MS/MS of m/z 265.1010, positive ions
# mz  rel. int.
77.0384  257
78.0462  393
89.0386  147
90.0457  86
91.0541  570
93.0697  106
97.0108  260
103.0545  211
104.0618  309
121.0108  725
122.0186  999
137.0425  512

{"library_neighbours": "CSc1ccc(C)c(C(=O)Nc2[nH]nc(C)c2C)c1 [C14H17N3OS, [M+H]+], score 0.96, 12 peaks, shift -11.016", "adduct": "[M+H]+", "formula": "C13H16N2O2S", "fragments": "122.0186 C7H6S+, 121.0108 C7H5S+, 91.0541 C7H7+", "diagnostic_ions": "77.0384 = phenyl", "smiles": "CSc1ccc(C)c(C(=O)N2CCNC(=O)C2)c1", "instrument": "Bruker timsTOF Pro 2", "collision_energy": "60 eV", "ccs": "162.2"}
